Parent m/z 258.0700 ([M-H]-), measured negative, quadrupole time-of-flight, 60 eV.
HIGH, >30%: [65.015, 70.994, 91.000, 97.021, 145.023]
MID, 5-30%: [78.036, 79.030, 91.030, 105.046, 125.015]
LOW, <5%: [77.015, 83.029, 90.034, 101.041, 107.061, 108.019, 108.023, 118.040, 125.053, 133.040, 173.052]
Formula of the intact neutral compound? C10H11F2N3O3
Translate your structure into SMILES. FC(F)C1(C(=O)Nc2cc(C(=O)O)[nH]n2)CCC1
